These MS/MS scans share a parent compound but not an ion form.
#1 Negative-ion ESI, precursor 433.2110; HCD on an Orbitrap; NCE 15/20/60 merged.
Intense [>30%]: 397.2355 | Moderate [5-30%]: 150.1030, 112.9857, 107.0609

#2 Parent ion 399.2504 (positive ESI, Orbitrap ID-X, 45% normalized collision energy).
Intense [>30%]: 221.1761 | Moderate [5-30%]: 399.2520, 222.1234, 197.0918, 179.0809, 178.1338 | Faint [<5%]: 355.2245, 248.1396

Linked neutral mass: 398.2416 from 433.2110 as [M+Cl]-, 398.2431 from 399.2504 as [M+H]+
1. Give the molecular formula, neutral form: C21H30N6O2
2. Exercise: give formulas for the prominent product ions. from the [M+H]+ precursor, 248.1396 C13H18N3O2+, 222.1234 C11H16N3O2+, 221.1761 C12H21N4+, 179.0809 C9H11N2O2+, 178.1338 C10H16N3+
3. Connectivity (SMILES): Cc1cc(N2CCN(C(=O)c3n[nH]c4c3CC(C)OC4C)CC2)nc(C(C)C)n1
